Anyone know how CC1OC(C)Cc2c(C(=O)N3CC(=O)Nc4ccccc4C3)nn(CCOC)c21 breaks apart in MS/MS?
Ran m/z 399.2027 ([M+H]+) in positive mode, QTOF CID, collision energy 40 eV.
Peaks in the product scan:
106.066 [170][C7H8N+] 135.056 [59][C7H7N2O+] 179.083 [66][C9H11N2O2+] 193.098 [170][C10H13N2O2+] 237.124 [1000][C12H17N2O3+]
CCS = 195.1
